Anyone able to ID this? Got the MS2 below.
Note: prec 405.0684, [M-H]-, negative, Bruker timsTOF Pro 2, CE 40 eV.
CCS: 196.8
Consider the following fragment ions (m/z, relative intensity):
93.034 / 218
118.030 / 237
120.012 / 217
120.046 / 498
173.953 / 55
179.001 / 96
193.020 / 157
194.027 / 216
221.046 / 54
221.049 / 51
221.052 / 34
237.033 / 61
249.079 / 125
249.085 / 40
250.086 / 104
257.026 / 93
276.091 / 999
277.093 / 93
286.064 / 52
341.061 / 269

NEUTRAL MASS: 406.0754
FORMULA: C19H19ClN2O4S
SMILES: O=C(NC1CCOc2ccccc21)c1ccc(Cl)c(S(=O)(=O)NC2CC2)c1
